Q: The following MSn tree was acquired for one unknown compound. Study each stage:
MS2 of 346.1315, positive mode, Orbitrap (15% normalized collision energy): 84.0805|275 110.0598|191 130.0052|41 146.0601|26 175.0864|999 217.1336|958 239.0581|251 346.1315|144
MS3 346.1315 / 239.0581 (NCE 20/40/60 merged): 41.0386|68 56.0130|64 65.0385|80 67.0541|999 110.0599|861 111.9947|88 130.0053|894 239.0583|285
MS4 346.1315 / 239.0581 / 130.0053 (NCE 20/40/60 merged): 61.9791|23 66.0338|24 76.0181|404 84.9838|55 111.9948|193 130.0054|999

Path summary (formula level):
C18H21ClN3O2+, minus C7H9N gives C11H12ClN2O2+, minus C6H7NO gives C5H5ClNO+
Which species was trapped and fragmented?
[M+H]+
Top-ranked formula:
C18H20ClN3O2
SMILES:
c1c(C)cccc1NC(=O)N1CCC(Oc2ccc(Cl)cn2)CC1
